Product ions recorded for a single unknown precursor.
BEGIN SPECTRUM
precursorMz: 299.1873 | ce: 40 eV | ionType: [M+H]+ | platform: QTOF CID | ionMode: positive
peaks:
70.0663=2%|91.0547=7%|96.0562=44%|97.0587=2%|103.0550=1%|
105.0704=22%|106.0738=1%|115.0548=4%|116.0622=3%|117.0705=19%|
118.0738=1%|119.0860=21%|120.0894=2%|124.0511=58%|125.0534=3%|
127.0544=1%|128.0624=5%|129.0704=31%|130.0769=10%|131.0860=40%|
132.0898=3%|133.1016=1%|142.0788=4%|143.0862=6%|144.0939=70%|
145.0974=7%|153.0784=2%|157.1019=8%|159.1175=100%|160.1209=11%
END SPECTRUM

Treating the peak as [M+H]+ leaves a neutral of 299.1873 - 1.0073 = 298.1800 Da.
10 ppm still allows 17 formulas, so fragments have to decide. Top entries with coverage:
C14H23FN4O2 -1.6 ppm, 81%
C17H22N4O +2.2 ppm, 90%
C15H27N2O2P -3.3 ppm, 60%
C10H19FN10 +7.4 ppm, 78%
C14H26N4OS -9.1 ppm, 79%
Fragment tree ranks C17H22N4O first (+2.2 ppm, RDBE 9).
Annotated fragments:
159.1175 C12H15+, loss of C5H8N4O
144.0939 C11H12+, loss of C6H11N4O
131.0860 C10H11+, loss of C7H12N4O
124.0511 C5H6N3O+, loss of C12H17N
96.0562 C4H6N3+, loss of C13H17NO
Identified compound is 1-[2-(2,3-dimethylphenyl)pyrrolidin-1-yl]-2-(3-methyl-1H-1,2,4-triazol-5-yl)ethan-1-one; C17H22N4O; Cc1n[nH]c(CC(=O)N2CCCC2c2cccc(C)c2C)n1
